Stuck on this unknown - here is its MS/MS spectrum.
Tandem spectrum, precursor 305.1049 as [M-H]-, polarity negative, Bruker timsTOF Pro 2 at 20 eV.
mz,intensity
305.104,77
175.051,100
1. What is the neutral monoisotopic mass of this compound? 306.1117
2. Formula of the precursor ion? C17H13N4O2-
3. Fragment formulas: 175.051 C9H7N2O2-
4. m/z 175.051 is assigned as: C9H7N2O2-
5. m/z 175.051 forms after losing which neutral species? C8H6N2
6. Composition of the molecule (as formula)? C17H14N4O2
7. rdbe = 13
8. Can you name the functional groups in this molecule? amide; benzene ring
9. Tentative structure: CNC(=O)c1cccc(NC(=O)c2cnc3ccccc3n2)c1
10. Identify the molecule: N-[3-(methylcarbamoyl)phenyl]quinoxaline-2-carboxamide
